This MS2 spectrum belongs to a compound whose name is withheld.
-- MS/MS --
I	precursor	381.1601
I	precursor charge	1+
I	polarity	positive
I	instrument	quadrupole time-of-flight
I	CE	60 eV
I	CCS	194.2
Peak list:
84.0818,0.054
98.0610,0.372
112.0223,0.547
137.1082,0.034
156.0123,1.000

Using [M+H]+, the arithmetic 381.1601 - 1.0073 gives 380.1528 Da for M.
Formula: C17H24N4O4S, +2.6 ppm, RDBE 8 (one of 106 candidates at 10 ppm).
How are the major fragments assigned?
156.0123 C6H6NO2S+, loss of C11H19N3O2
137.1082 C8H13N2+, loss of C9H12N2O4S
112.0223 C5H6NS+, loss of C12H19N3O4
98.0610 C5H8NO+, loss of C12H17N3O3S
84.0818 C5H10N+, loss of C12H15N3O4S; tetrahydropyridinium (piperidine type)
Pieces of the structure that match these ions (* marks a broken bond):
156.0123 *C(C)c1ncc(C(=O)O)s1
112.0223 *c1cnc(C(*)C)s1
98.0610 *C(=O)N1CCCC1
84.0818 *C1CCCN(*)C1
Output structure CC(NC(=O)C1CCCN(C(=O)N2CCCC2)C1)c1ncc(C(=O)O)s1, formula C17H24N4O4S.
